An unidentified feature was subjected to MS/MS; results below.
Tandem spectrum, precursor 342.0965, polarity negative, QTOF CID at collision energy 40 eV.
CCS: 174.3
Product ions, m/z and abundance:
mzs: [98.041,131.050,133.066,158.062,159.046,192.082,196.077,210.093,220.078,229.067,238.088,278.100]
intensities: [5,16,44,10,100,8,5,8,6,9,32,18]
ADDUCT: [M-H]-
FORMULA: C16H16F3NO4
SMILES: N1(C(=O)C2CCOc3ccccc32)CCC(C(=O)O)(C(F)(F)F)C1
